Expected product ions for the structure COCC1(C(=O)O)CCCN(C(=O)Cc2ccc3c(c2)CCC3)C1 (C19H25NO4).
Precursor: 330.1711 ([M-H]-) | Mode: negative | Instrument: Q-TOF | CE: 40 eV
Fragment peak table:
- SMALL PEAKS [up to 5%]: 131.086
- MID-SIZE PEAKS [5 to 30%]: 254.155
- BIG PEAKS [over 30%]: 157.065 172.098
CCS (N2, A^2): 262.9
